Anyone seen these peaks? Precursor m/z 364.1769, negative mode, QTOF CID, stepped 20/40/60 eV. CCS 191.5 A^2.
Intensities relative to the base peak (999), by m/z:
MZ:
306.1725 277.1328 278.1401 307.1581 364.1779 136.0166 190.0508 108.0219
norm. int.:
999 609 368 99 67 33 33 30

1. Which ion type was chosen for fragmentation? [M-H]-
2. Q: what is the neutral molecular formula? C19H27NO6
3. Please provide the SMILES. CCOc1cc(C(=O)N2CCOCC2CC(C)C)ccc1OCC(=O)O
4. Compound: 2-{2-ethoxy-4-[3-(2-methylpropyl)morpholine-4-carbonyl]phenoxy}acetic acid
